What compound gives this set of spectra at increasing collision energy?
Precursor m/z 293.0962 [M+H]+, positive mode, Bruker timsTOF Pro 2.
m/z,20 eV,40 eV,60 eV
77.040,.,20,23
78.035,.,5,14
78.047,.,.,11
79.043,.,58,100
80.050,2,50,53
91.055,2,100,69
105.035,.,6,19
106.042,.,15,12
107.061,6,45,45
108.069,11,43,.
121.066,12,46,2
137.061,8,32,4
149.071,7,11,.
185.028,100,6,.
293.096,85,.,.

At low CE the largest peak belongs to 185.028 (C8H9O3S+); by high CE, 79.043 (C5H5N+) is largest.
Can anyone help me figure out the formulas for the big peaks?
185.028 C8H9O3S+, 121.066 C8H9O+, 108.069 C6H8N2+, 107.061 C6H7N2+, 106.042 C7H6O+, 105.035 C7H5O+, 91.055 C7H7+, 80.050 C5H6N+
Formula:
C14H16N2O3S
SMILES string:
COc1ccc(S(=O)(=O)N(C)c2ccccn2)cc1C
